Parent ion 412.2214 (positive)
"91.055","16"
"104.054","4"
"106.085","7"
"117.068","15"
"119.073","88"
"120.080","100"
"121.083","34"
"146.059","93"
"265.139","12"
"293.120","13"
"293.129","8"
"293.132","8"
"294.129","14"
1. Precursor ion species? [M+NH4]+
2. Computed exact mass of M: 394.1893
3. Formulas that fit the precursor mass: C19H36ClO2PS (+3.4 ppm), C15H27F5N2O4 (-3.9 ppm), C23H26N2O4 (-4.3 ppm), C24H24F2N2O (+4.8 ppm); 92 CHNOPSFCl formulas within 10 ppm
4. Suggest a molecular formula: C23H26N2O4
5. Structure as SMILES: O=C1CC(C(=O)NCc2ccc(COC3CCOCC3)cc2)c2ccccc2N1
6. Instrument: Bruker timsTOF Pro 2
7. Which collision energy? 40 eV
8. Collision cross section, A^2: 196.3
